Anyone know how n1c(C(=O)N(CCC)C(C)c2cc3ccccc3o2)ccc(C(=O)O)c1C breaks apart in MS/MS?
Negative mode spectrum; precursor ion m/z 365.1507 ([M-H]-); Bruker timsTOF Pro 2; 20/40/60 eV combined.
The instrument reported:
365.150|262
321.161|1000
280.135|131
278.106|30
236.108|24
215.119|43
177.103|268
143.050|47
117.035|51
92.050|26
